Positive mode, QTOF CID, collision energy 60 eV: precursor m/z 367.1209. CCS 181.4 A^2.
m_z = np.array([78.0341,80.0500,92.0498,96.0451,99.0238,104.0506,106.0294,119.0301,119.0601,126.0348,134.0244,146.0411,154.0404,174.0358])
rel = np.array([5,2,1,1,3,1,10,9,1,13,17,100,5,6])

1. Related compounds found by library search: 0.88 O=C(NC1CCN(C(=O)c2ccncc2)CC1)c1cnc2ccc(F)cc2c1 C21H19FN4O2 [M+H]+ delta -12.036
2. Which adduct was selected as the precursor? [M+H]+
3. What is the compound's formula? C19H15FN4O3
4. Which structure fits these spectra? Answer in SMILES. NC(=O)c1ncoc1C1C2CC1N(C(=O)c1cnc3ccc(F)cc3c1)C2
5. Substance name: 5-[2-(6-fluoroquinoline-3-carbonyl)-2-azabicyclo[2.1.1]hexan-5-yl]-1,3-oxazole-4-carboxamide
